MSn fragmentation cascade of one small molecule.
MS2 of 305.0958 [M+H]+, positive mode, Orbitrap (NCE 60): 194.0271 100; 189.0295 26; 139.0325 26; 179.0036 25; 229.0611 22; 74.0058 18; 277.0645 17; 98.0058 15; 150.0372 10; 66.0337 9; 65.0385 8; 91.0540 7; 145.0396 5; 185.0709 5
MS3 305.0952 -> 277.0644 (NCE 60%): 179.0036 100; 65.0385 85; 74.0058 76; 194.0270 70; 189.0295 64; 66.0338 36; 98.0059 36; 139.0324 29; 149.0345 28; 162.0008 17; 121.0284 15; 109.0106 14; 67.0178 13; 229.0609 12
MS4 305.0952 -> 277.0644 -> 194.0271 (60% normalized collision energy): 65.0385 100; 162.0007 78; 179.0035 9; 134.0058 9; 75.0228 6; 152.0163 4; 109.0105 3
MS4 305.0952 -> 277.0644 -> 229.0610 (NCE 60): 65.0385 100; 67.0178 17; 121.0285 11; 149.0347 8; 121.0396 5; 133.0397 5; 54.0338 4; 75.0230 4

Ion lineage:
C15H17N2O3S+ -(C2H4)-> C13H13N2O3S+ -(CH4S)-> C12H9N2O3+
Which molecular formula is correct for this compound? C15H16N2O3S. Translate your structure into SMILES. CCOC(=O)c1ccc(Oc2cc(C)nc(SC)n2)cc1.
